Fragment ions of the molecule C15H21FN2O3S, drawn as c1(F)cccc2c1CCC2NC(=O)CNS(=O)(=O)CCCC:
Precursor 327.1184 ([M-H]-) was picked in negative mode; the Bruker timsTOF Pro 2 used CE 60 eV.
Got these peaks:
63.963	28 = O2S-
73.042	22 = C2H5N2O-
75.024	8 = C6H3-
78.973	13 = HNO2S-
79.981	15 = H2NO2S-
95.031	17 = C6H4F-
113.038	3
113.040	4 = C9H5-
121.032	3 = C4H9O2S-
133.046	100 = C9H6F-
CCS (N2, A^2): 181.1
